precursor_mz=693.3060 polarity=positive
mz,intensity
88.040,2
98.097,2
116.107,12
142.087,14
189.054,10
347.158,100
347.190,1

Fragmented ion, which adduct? [2M+H]+
What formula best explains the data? C16H21F3N2O3
Which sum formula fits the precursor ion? C32H43F6N4O6+
What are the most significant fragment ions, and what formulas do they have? 142.087 C7H12NO2+, 116.107 C6H14NO+
Rings/DBs: 6
Inferred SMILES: COc1ccc(C(NC(=O)N2CCCC(CO)C2)C(F)(F)F)cc1
Which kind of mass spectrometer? Bruker timsTOF Pro 2
Energy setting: 20/40/60 eV combined
CCS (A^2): 246.9
